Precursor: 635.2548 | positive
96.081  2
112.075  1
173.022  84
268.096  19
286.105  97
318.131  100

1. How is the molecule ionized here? [2M+H]+
2. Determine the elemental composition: C15H18F3NO3
3. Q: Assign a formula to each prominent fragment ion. 318.131 C15H19F3NO3+, 286.105 C14H15F3NO2+
4. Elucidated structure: COC1(CO)CCN(C(=O)c2cccc(C(F)(F)F)c2)CC1
5. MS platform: Bruker timsTOF Pro 2
6. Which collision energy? stepped 20/40/60 eV
7. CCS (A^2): 241.0
